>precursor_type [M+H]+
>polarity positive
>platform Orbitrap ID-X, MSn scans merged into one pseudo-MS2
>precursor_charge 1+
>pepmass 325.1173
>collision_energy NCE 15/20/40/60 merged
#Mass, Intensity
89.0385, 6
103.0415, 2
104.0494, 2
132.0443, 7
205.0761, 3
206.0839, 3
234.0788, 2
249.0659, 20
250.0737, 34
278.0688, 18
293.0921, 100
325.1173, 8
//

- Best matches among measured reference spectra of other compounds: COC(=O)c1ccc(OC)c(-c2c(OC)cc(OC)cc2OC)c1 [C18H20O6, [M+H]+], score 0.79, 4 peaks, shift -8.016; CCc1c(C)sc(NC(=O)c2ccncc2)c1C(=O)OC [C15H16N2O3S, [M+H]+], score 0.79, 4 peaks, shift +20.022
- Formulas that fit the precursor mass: C13H17ClN6O2 (-0.4 ppm), C18H19ClF2O (+2.4 ppm), C18H16N2O4 (-3.0 ppm), C11H21FN4O2S2 (+3.2 ppm); 31 CHNOPSFCl formulas within 5 ppm
- Which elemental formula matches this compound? C18H16N2O4
- Assign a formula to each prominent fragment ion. 293.0921 C17H13N2O3+, 250.0737 C15H10N2O2+, 249.0659 C15H9N2O2+
- In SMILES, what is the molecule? COC(=O)c1ncn(-c2ccc(OC)cc2)c1-c1ccccc1O
